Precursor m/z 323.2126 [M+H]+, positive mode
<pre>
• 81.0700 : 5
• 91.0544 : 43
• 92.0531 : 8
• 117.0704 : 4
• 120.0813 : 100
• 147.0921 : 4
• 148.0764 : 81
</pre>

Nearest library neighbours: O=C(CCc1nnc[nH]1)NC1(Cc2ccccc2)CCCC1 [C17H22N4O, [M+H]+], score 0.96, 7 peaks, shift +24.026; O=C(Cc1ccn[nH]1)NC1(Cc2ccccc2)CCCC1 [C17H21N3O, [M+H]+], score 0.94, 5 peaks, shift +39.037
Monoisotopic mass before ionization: 322.2045
Composition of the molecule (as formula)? C21H26N2O
Which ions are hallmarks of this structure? 91.0544 = benzyl/tropylium
Anyone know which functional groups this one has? amide, benzene ring, pyridine
Which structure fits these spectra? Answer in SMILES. O=C(CCCc1ccccn1)NC1(Cc2ccccc2)CCCC1
MS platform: Bruker timsTOF Pro 2
Collision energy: 40 eV
Collision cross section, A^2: 179.3
